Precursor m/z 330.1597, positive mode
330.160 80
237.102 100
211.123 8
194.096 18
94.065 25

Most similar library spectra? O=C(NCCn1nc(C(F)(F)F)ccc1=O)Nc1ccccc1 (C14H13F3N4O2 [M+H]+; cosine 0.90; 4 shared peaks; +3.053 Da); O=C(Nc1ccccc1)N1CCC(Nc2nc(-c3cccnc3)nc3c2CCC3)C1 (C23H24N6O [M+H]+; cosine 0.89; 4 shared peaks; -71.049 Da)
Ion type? [M+H]+
What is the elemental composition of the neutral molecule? C21H19N3O
Ion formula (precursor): C21H20N3O+
Proposed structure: CC(=NNC(=O)Nc1ccccc1)c1ccc(-c2ccccc2)cc1
MS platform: Orbitrap ID-X
CE: NCE 20
